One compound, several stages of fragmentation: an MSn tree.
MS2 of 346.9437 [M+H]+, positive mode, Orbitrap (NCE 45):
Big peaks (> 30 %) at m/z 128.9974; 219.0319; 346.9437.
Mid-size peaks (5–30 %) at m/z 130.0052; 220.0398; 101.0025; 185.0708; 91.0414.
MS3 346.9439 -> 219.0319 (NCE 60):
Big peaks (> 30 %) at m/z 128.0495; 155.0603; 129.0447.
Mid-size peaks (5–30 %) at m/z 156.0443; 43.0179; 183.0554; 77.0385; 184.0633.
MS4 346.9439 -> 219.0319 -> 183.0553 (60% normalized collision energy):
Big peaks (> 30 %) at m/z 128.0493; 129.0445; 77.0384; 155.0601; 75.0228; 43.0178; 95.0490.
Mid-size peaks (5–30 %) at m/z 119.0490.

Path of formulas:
C11H9ClIN2O+ -(HI)-> C11H8ClN2O+ -(ClH)-> C11H7N2O+
formula	C11H8ClIN2O
smiles	Cc1nc(I)ccc1Oc1ccnc(Cl)c1
